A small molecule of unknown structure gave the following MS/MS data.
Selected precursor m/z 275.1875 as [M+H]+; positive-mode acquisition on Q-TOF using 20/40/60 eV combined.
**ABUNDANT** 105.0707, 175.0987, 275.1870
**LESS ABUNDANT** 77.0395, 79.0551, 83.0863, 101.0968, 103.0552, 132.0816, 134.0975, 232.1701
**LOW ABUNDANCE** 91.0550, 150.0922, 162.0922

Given [M+H]+, one obtains M = 275.1875 - 1.0073 = 274.1802 Da.
10 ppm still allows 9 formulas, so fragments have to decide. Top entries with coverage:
C12H23FN4O2 -1.0 ppm, 14%
C15H22N4O +3.1 ppm, 100%
C14H26O5 +8.0 ppm, 41%
C8H19FN10 +8.8 ppm, 91%
Annotation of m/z 101.0968 as C6H13O+ requires C15H22N4O; C8H19FN10 cannot supply it.
Assigned: C15H22N4O; ppm error +3.1; rings + double bonds 7.
Can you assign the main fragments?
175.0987 C9H11N4+, loss of C6H12O
105.0707 C8H9+, loss of C7H14N4O
103.0552 C8H7+, loss of C7H16N4O
101.0968 C6H13O+, loss of C9H10N4
83.0863 C6H11+, loss of C9H12N4O
79.0551 C6H7+, loss of C9H16N4O
77.0395 C6H5+, loss of C9H18N4O; phenyl
Output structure Cc1ccc(Cc2nnn(CC(O)C(C)(C)C)n2)cc1, formula C15H22N4O.
Without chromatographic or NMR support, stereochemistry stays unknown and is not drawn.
